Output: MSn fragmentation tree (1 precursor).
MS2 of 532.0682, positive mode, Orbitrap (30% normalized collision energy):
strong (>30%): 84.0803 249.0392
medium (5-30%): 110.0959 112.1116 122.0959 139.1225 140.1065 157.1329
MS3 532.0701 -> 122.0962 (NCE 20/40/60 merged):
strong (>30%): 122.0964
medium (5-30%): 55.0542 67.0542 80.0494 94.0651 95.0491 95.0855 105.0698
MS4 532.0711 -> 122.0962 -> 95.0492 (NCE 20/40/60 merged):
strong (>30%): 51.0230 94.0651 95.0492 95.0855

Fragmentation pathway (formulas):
C21H22F3IN3O2+ -(C13H10F3IN2O2)-> C8H12N+
What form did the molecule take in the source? [M+H]+
Molecular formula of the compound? C21H21F3IN3O2
Which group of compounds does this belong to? Benzenoids > Benzene and substituted derivatives > Benzoic acids and derivatives
Propose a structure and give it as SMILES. OC1(C2CCCCN2)CN(C(=O)c2ccc(F)c(F)c2Nc2ccc(I)cc2F)C1
Library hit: Cobimetinib
